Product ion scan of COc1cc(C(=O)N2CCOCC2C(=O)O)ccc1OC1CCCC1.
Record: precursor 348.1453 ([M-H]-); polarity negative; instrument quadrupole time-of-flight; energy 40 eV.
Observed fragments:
107.0130 111
122.0370 477
166.0272 198
176.0840 249
191.1075 999
235.0976 740
CCS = 188.5
